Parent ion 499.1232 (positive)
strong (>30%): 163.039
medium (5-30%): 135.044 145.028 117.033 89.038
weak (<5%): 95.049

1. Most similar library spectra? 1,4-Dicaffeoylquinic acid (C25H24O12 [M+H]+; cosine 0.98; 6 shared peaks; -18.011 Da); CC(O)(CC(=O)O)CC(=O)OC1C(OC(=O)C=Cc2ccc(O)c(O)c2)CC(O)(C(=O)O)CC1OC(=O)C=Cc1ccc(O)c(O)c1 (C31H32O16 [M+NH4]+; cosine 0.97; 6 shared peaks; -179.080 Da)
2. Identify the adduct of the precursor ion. [M+H-H2O]+
3. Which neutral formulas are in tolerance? C25H24O12 (-0.6 ppm), C17H22FN8O8P (-3.4 ppm), C13H27F3N6O8S2 (-3.7 ppm), C24H22ClF5N2O3 (+5.0 ppm); 286 CHNOPSFCl formulas within 5 ppm
4. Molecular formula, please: C25H24O12
5. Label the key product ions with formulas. 163.039 C9H7O3+, 145.028 C9H5O2+, 135.044 C8H7O2+, 117.033 C8H5O+, 95.049 C6H7O+, 89.038 C7H5+
6. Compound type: Organooxygen compounds / Alcohols and polyols
7. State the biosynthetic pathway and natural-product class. Shikimates and Phenylpropanoids; Phenylpropanoids (C6-C3)
8. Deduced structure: O=C(C=Cc1ccc(O)c(O)c1)OC1CC(O)(C(=O)O)CC(OC(=O)C=Cc2ccc(O)c(O)c2)C1O
9. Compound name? Dicaffeoylquinic acid
10. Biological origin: Ipomoea batatas, Solidago canadensis, Pyrus communis, Phagnalon rupestre and others
11. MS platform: Orbitrap ID-X
12. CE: 60% (normalized)
